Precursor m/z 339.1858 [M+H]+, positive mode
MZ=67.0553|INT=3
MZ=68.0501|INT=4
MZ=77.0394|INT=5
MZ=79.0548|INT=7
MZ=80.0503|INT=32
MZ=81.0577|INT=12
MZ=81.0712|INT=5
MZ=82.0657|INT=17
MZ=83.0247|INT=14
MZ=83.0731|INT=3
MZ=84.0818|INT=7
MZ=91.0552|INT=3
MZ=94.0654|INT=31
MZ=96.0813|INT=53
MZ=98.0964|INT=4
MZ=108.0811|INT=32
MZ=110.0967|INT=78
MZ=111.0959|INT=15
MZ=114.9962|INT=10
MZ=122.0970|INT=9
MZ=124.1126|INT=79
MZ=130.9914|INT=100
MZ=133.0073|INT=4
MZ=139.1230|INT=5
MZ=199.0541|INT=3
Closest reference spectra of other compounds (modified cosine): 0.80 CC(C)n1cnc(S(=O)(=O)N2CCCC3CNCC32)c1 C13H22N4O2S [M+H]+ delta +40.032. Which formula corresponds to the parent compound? C16H26N4O2S. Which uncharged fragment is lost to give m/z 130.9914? C13H24N2. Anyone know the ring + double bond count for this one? 6. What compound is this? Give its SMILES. CN1CCCC12CCN(S(=O)(=O)c1cnn(C3CCCC3)c1)C2. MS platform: Bruker timsTOF Pro 2. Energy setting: 60 eV. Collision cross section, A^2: 183.1.
